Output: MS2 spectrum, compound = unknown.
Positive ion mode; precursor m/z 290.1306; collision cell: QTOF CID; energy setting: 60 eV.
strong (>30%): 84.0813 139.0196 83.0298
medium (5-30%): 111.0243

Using [M+H]+, the arithmetic 290.1306 - 1.0073 gives 289.1233 Da for M.
Of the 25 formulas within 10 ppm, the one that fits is C15H16FN3O2 (+2.3 ppm, RDBE 9).
Peak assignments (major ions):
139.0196 C7H4FO2+, loss of C8H13N3
111.0243 C6H4FO+, loss of C9H13N3O
84.0813 C5H10N+, loss of C10H7FN2O2; tetrahydropyridinium (piperidine type)
83.0298 C5H4F+, loss of C10H13N3O2
Structural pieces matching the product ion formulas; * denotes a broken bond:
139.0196 *C(=O)c1c(O)cccc1F
111.0243 *c1c(O)cccc1F
84.0813 *C1CCCN(*)C1
This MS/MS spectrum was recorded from O=C(c1c(O)cccc1F)N1CCCC(n2cccn2)C1, which has the formula C15H16FN3O2.
